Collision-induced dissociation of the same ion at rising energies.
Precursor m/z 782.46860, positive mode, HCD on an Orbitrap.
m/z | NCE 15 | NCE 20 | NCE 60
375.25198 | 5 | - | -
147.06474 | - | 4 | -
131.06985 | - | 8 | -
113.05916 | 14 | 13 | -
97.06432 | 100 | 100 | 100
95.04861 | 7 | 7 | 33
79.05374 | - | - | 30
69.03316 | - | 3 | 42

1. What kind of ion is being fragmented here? [M+NH4]+
2. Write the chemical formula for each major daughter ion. 113.05916 C6H9O2+, 97.06432 C6H9O+, 95.04861 C6H7O+, 79.05374 C6H7+, 69.03316 C4H5O+
3. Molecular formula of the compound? C41H64O13
4. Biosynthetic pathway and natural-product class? Terpenoids; Steroids
5. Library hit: digitoxin
6. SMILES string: CC1OC(OC2C(O)CC(OC3C(O)CC(OC4CCC5(C)C(CCC6C5CCC5(C)C(C7=CC(=O)OC7)CCC65O)C4)OC3C)OC2C)CC(O)C1O
